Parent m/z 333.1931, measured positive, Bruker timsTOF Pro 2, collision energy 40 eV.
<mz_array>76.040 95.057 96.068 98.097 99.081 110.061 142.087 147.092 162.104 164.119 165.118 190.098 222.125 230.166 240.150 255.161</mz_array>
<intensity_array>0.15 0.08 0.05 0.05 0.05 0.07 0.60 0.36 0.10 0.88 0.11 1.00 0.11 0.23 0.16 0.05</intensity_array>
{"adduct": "[M+H]+", "formula": "C17H24N4O3", "smiles": "c1nc(NC(=O)C2(NC(=O)OC)CCCC2)ccc1N1CCCC1"}
